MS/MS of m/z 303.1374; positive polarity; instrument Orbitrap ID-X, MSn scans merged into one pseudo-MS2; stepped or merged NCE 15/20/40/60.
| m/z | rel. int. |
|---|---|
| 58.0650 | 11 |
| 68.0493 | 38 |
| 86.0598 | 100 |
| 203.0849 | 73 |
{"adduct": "[M+H]+", "formula": "C13H22N2O4S", "smiles": "CC(C)(C)OC(=O)N1CC(O)CC1C(=O)N1CCSC1"}
